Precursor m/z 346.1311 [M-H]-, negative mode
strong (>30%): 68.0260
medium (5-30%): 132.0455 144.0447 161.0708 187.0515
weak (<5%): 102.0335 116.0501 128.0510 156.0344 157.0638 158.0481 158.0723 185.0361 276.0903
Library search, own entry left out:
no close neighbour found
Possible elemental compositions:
C19H17N5O2 (+0.4 ppm), C9H23FN5O6P (+4.0 ppm), C18H21NO6 (+4.3 ppm), C16H23F2NO3S (+4.9 ppm), C13H28Cl2FN3S (+5.4 ppm); 60 CHNOPSFCl formulas within 10 ppm
What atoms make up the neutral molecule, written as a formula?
C19H17N5O2
Top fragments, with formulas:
187.0515 C10H7N2O2-; 161.0708 C9H9N2O-; 158.0723 C9H8N3-; 144.0447 C9H6NO-; 132.0455 C8H6NO-; 68.0260 C2H2N3-
Report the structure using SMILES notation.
O=C(Nc1ccc2c(c1)C(=O)NCC2)c1ccc(Cn2cncn2)cc1
Identify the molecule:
N-(1-oxo-1,2,3,4-tetrahydroisoquinolin-7-yl)-4-[(1H-1,2,4-triazol-1-yl)methyl]benzamide
MS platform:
Bruker timsTOF Pro 2
Which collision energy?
60 eV
Collision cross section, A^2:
193.1
